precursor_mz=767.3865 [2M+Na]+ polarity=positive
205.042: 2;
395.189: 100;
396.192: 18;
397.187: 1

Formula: C20H28N4OS
Fragments: 395.189 C20H28N4NaOS+
Groups: aniline nitrogen, urea, benzene ring, piperazine, thiazole
Smiles: CCc1cnc(CCNC(=O)N2CCN(c3cccc(C)c3C)CC2)s1
Name: 4-(2,3-dimethylphenyl)-N-[2-(5-ethyl-1,3-thiazol-2-yl)ethyl]piperazine-1-carboxamide
Instrument: Bruker timsTOF Pro 2
Collision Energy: 40 eV
Ccs: 284.3
